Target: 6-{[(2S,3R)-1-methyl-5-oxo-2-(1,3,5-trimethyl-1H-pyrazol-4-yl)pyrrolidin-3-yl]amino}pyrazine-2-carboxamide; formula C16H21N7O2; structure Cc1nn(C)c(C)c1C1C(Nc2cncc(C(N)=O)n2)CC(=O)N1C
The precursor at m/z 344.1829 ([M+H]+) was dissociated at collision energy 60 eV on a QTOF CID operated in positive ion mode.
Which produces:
224.0920/27%
203.0581/20% (C9H7N4O2+)
189.0793/21% (C9H9N4O+)
175.0623/45% (C8H7N4O+)
161.0837/17% (C8H9N4+)
158.0359/31% (C8H4N3O+)
147.0923/71% (C9H11N2+)
147.0667/24% (C7H7N4+)
134.0722/16% (C7H8N3+)
133.0776/16% (C8H9N2+)
132.0561/82% (C7H6N3+)
130.0404/16% (C7H4N3+)
123.0924/73% (C7H11N2+)
123.0552/36%
120.0558/100% (C6H6N3+)
111.0923/39% (C6H11N2+)
106.0660/17% (C7H8N+)
105.0444/20% (C6H5N2+)
97.0524/53%
96.0442/32% (C5H6NO+)
